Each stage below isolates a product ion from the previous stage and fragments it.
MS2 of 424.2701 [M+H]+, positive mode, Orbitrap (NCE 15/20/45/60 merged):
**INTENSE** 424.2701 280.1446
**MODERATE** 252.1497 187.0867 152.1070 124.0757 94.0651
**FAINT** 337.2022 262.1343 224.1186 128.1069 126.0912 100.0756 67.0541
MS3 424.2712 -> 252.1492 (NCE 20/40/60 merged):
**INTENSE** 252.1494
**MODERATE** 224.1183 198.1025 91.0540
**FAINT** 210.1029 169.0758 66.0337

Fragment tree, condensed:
C24H34N5O2+ -(C8H16N2O2)-> C16H18N3+
Anyone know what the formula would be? C24H33N5O2
Identified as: 1-[6-(4-METHYLPHENYL)PYRIDAZIN-3-YL]-N-[3-(MORPHOLIN-4-YL)PROPYL]PIPERIDINE-3-CARBOXAMIDE
Structure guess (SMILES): Cc1ccc(-c2ccc(N3CCCC(C(=O)NCCCN4CCOCC4)C3)nn2)cc1
